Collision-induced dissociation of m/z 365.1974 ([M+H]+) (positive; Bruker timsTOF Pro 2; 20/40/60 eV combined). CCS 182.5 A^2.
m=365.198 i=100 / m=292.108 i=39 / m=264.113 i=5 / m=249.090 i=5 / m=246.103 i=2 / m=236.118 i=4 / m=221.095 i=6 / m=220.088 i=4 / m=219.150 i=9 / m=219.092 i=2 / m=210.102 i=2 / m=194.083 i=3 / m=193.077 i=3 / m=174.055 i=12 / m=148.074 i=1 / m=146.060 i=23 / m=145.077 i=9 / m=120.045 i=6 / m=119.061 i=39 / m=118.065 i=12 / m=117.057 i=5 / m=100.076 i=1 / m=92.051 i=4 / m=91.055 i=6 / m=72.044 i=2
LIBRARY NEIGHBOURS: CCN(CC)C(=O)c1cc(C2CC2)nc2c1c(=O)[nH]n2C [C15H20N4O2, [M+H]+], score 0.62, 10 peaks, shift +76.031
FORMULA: C21H24N4O2
PRECURSOR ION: C21H25N4O2+
SMILES: CCN(CC)C(=O)c1cccc(NC(=O)C(C)n2cnc3ccccc32)c1
NAME: 3-[2-(1H-1,3-benzodiazol-1-yl)propanamido]-N,N-diethylbenzamide
